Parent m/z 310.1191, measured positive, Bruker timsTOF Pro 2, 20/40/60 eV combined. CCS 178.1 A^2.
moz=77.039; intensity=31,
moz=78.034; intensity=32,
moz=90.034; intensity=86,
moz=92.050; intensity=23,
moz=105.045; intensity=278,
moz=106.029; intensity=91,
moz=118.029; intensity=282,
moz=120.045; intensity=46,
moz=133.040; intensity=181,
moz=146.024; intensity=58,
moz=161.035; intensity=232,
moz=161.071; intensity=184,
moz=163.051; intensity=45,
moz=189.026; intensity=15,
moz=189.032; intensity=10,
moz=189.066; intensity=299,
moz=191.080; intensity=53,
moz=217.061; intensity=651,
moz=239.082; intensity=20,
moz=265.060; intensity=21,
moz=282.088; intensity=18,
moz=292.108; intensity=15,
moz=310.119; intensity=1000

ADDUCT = [M+H]+
FORMULA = C17H15N3O3
FRAGMENTS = 217.061 C11H9N2O3+, 189.066 C10H9N2O2+, 161.071 C9H9N2O+, 161.035 C8H5N2O2+, 146.024 C8H4NO2+, 133.040 C7H5N2O+, 118.029 C7H4NO+, 90.034 C6H4N+
NAME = 3-ethyl-2,4-dioxo-N-phenyl-1,2,3,4-tetrahydroquinazoline-7-carboxamide
SMILES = CCn1c(=O)[nH]c2cc(C(=O)Nc3ccccc3)ccc2c1=O
